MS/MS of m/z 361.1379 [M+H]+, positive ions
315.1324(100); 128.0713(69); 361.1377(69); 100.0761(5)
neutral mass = 360.1297
formula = C16H19F3N2O4
rdbe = 7
smiles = FC(F)(F)COc1cccc(CNC(=O)CN2CCCC2C(=O)O)c1
instrument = Bruker timsTOF Pro 2
collision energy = 20 eV
ccs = 182.3
